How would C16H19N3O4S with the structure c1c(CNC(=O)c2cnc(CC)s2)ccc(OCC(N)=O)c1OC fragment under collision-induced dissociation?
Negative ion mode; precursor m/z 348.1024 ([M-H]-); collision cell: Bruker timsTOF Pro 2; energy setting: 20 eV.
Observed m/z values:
Low abundance [below 5%]: 203.045 / 235.072 / 177.051 / 180.067
Less abundant [5-30%]: 162.056 / 192.066 / 150.056 / 155.028 / 177.044
Abundant [above 30% of base peak]: 112.023 / 348.103
